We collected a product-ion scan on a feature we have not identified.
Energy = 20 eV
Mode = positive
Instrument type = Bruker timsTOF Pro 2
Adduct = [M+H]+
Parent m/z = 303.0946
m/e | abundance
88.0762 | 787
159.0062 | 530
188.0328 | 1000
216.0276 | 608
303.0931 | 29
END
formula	C13H13F3N2O3
groups	amide, benzene ring, morpholine, aryl fluoride
smiles	O=C(NCC(=O)N1CCOCC1)c1ccc(F)c(F)c1F
name	2,3,4-trifluoro-N-[2-(morpholin-4-yl)-2-oxoethyl]benzamide
